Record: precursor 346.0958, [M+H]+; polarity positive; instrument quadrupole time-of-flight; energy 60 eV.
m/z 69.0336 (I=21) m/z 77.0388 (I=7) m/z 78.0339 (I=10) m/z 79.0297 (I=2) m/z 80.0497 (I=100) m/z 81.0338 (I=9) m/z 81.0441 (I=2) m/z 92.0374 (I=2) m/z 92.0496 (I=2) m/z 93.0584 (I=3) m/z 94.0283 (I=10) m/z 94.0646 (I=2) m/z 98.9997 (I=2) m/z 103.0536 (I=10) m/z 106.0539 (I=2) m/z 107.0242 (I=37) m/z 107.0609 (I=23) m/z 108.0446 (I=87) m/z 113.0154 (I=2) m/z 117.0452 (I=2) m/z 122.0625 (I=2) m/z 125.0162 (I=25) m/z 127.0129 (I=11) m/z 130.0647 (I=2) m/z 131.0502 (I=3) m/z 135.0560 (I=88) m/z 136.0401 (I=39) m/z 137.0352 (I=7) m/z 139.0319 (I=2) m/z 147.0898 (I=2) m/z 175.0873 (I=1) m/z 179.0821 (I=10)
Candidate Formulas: C10H22Cl2N5O2P (-0.9 ppm), C8H18ClFN7O3P (+1.1 ppm), C17H16ClN3O3 (+1.5 ppm), C12H17Cl2N7O (+3.9 ppm), C10H12F5N5O3 (+7.2 ppm); 85 CHNOPSFCl formulas within 10 ppm
Formula: C17H16ClN3O3
Smiles: O=C(c1ncoc1C1CC1)N1CCNC(=O)C1c1ccccc1Cl
Name: 3-(2-chlorophenyl)-4-(5-cyclopropyl-1,3-oxazole-4-carbonyl)piperazin-2-one
